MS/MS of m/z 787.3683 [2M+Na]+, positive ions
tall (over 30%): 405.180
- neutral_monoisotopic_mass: 382.1893
- So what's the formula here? C22H26N2O4
- Instrument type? Bruker timsTOF Pro 2
- Collision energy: 40 eV
- CCS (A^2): 275.0
